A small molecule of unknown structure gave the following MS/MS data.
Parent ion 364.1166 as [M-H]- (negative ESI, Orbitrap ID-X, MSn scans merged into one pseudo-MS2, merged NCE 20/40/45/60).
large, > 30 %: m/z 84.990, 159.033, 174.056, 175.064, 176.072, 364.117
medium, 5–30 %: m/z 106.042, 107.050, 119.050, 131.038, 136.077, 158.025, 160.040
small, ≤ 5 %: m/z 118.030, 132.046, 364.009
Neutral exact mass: 365.1239
Precursor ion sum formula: C19H17F3NO3-
Give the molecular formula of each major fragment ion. 174.056 C10H8NO2-; 159.033 C9H5NO2-; 84.990 CF3O-
How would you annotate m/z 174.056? C10H8NO2-
To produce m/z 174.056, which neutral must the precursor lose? C9H9F3O
What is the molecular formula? C19H18F3NO3
How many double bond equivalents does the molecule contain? 10
Substructures: amide, phenol, benzene ring, trifluoromethyl
SMILES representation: CN(Cc1cccc(O)c1)C(=O)C1CC1c1ccccc1OC(F)(F)F
